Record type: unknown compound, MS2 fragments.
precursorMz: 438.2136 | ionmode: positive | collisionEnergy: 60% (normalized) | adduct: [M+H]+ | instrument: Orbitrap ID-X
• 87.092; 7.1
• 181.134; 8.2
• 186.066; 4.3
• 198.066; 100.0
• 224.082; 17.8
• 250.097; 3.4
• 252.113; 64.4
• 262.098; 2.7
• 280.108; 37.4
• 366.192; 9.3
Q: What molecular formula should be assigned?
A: C23H27N5O4
Q: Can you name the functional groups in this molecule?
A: amide, aniline nitrogen, carbamate, benzene ring, piperidine, piperazine, furan
Q: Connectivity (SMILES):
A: CCOC(=O)N1CCN(C(=O)C2CCN(c3ncnc4c3oc3ccccc34)CC2)CC1
